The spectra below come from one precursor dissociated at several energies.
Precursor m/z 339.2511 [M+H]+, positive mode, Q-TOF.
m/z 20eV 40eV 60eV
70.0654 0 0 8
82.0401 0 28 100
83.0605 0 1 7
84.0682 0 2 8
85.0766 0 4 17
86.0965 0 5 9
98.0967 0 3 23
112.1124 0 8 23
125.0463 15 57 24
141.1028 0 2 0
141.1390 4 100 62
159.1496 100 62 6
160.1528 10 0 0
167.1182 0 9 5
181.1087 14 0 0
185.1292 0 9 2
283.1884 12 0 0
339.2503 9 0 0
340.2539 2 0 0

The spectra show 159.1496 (C8H19N2O+) as the strongest signal at low energy, with 82.0401 (C3H4N3+) taking its place at high energy.
Q: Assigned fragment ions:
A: 283.1884 C12H23N6O2+; 181.1087 C8H13N4O+; 159.1496 C8H19N2O+; 141.1390 C8H17N2+; 125.0463 C4H5N4O+; 112.1124 C7H14N+; 98.0967 C6H12N+; 85.0766 C4H9N2+
Q: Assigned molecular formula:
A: C16H30N6O2
Q: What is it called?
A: N-[(1-tert-butyl-1H-1,2,4-triazol-5-yl)methyl]-4-(2-hydroxy-2-methylpropyl)piperazine-1-carboxamide
Q: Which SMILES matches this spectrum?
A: CC(C)(O)CN1CCN(C(=O)NCc2ncnn2C(C)(C)C)CC1
